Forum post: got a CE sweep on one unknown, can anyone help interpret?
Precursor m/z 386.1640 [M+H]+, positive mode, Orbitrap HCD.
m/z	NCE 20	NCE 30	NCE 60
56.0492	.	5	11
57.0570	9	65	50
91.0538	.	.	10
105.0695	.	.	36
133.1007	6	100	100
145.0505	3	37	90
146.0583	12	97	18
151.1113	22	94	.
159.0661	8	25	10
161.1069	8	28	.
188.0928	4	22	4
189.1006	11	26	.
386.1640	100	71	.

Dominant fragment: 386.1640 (C19H24N5O2S+) at low energy, 133.1007 (C10H13+) at high energy.
FRAGMENTS	189.1006 C9H11N5+; 188.0928 C9H10N5+; 159.0661 C8H7N4+; 146.0583 C7H6N4+; 145.0505 C7H5N4+; 133.1007 C10H13+; 57.0570 C3H7N+; 56.0492 C3H6N+
FORMULA	C19H23N5O2S
SMILES	n1ccnc(N2CC(N(C)S(=O)(=O)c3c(C)c(C)cc(C)c3C)C2)c1C#N
